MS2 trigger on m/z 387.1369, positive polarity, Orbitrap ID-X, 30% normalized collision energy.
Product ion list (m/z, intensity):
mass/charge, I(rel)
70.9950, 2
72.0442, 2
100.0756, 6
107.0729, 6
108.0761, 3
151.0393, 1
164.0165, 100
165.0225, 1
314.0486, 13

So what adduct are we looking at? [M+H]+. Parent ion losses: C4H11N (diethylamine) to 314.0486. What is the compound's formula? C20H22N2O4S. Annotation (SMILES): CCN(CC)C(=O)c1ccc(OCc2csc(-c3ccco3)n2)c(OC)c1.
